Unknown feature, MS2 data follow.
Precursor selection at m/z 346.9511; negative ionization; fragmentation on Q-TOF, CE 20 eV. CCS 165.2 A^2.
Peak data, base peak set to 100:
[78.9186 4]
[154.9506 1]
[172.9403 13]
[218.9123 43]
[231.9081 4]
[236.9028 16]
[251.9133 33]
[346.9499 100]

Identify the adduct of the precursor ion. [M-H]-
Predicted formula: C11H10BrFN2O3S
Substructures: sulfonamide, benzene ring, aryl fluoride, aryl bromide
Structure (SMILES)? Cc1cc(CNS(=O)(=O)c2ccc(Br)cc2F)on1
